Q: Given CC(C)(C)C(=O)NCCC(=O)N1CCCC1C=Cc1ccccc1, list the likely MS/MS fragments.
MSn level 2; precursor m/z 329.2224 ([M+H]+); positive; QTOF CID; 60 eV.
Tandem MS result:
peak 70.0660 70; peak 72.0452 58; peak 77.0390 45; peak 91.0550 999; peak 102.0925 92; peak 115.0548 520; peak 128.0626 173; peak 129.0704 418; peak 141.0704 55; peak 142.0785 99
